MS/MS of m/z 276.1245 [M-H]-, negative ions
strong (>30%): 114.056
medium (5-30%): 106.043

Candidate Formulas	C15H19NO4 (+1.3 ppm), C13H24FNS2 (-5.9 ppm), C13H16FN5O (-7.6 ppm); 14 CHNOPSFCl formulas within 10 ppm
Formula	C15H19NO4
Rdbe	7
Smiles	CCOc1ccc(CC(=O)N2CCC(C(=O)O)C2)cc1
Instrument	Bruker timsTOF Pro 2
Collision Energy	40 eV
Ccs	180.5
